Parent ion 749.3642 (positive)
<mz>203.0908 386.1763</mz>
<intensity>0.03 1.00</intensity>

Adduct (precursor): [2M+Na]+
Empirical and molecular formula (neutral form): C18H23F2N5O
Which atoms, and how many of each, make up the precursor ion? C36H46F4N10NaO2+
Which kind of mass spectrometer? Bruker timsTOF Pro 2
CE: stepped 20/40/60 eV
CCS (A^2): 260.7
